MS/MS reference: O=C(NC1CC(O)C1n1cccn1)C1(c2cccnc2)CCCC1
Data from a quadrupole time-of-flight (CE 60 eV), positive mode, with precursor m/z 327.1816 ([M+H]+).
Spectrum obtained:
{"x": [92.050, 146.097, 117.058, 118.065, 130.065, 144.081, 131.073, 65.039],
 "int": [100, 28, 19, 17, 11, 11, 10, 3]}
